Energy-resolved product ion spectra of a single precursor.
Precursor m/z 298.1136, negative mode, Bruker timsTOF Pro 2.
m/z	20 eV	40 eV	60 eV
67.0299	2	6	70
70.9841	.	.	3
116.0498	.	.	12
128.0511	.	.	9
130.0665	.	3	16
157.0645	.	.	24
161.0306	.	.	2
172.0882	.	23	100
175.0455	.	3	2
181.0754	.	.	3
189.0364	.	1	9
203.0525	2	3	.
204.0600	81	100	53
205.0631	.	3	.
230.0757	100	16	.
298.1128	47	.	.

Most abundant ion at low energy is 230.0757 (C12H12N3S-); at high energy it is 172.0882 (C10H10N3-).
Adduct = [M-H]-
Fragments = 230.0757 C12H12N3S-, 204.0600 C10H10N3S-, 172.0882 C10H10N3-, 157.0645 C9H7N3-, 67.0299 C3H3N2-
Formula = C15H17N5S
Smiles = CCc1ccc(-c2nnc(SCCn3cccn3)[nH]2)cc1
